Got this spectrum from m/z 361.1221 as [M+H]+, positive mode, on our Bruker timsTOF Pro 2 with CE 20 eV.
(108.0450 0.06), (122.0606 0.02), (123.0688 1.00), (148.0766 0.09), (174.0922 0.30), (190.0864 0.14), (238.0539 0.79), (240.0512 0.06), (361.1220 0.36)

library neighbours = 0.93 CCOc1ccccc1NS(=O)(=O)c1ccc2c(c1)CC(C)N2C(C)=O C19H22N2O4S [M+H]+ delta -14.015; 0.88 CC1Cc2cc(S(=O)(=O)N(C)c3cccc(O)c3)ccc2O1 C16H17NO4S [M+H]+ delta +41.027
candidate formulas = C18H20N2O4S (+1.2 ppm), C16H25O5PS (-3.4 ppm), C16H17FN6OS (-5.7 ppm); 107 CHNOPSFCl formulas within 10 ppm
formula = C18H20N2O4S
fragments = 238.0539 C11H12NO3S+, 174.0922 C11H12NO+, 148.0766 C9H10NO+, 123.0688 C7H9NO+, 108.0450 C6H6NO+
smiles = COc1ccccc1NS(=O)(=O)c1ccc2c(c1)CCCN2C(C)=O
